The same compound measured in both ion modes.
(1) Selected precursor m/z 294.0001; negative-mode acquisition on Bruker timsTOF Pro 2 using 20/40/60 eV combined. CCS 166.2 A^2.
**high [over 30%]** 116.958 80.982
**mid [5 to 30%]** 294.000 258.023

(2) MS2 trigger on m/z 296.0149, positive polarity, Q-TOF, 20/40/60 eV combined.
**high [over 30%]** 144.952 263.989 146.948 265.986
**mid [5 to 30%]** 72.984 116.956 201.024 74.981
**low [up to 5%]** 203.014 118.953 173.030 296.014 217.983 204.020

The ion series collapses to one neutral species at 295.0074 from 294.0001 as [M-H]-, 295.0076 from 296.0149 as [M+H]+.
Formula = C13H10ClNO3S
Fragments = from the [M-H]- precursor, 258.023 C13H8NO3S-; 116.958 C4H2ClS-; 80.982 C4HS-
Smiles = COC(=O)c1cccc(NC(=O)c2ccc(Cl)s2)c1
